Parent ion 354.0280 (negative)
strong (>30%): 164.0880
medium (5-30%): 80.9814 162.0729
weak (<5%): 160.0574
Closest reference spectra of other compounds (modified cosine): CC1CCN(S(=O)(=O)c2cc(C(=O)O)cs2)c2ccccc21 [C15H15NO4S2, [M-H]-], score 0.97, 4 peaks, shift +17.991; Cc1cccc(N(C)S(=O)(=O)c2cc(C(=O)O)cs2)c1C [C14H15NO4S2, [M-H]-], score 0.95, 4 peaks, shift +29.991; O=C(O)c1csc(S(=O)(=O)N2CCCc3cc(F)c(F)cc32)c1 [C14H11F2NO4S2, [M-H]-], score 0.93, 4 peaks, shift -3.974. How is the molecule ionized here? [M-H]-. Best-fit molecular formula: C15H14FNO4S2. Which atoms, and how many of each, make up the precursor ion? C15H13FNO4S2-. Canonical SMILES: Cc1cc(F)c2c(c1)CCCN2S(=O)(=O)c1cc(C(=O)O)cs1. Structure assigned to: 5-[(8-fluoro-6-methyl-1,2,3,4-tetrahydroquinolin-1-yl)sulfonyl]thiophene-3-carboxylic acid. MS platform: Bruker timsTOF Pro 2. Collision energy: 40 eV. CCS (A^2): 177.9.
